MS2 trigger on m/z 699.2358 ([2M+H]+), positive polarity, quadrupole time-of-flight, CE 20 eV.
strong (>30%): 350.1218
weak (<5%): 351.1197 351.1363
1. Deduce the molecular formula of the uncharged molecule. C16H14F3N5O
